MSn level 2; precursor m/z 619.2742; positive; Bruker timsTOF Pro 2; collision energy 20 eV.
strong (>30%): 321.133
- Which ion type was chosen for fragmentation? [2M+Na]+
- What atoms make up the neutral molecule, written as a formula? C16H18N4O2
- Major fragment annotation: 321.133 C16H18N4NaO2+
